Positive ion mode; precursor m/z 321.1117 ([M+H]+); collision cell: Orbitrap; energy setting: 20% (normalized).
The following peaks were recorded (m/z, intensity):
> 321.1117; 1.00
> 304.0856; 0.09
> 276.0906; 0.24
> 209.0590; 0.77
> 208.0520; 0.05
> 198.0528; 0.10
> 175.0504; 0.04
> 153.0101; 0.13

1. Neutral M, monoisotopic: 320.1040
2. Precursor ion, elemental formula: C15H18ClN4O2+
3. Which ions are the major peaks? 304.0856 C15H15ClN3O2+; 276.0906 C14H15ClN3O+; 209.0590 C9H10ClN4+
4. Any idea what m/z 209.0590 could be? C9H10ClN4+
5. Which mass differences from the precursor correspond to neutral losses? H3N (ammonia) to 304.0856, CH3NO (formamide (or NH3 + CO)) to 276.0906
6. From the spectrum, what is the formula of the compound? C15H17ClN4O2
7. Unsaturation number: 9
8. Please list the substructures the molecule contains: amide, benzene ring, aryl chloride
9. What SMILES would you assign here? Cn1nc(-c2ccccc2Cl)nc1NC(=O)C1CCOCC1
